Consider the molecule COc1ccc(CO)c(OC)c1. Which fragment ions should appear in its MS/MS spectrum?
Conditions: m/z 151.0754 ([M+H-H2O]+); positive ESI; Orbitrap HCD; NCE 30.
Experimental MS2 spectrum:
45.0334 / 67
65.0384 / 35
77.0384 / 35
78.0462 / 38
91.0540 / 601
95.0489 / 197
106.0412 / 52
121.0647 / 999
139.0754 / 116
151.0754 / 183
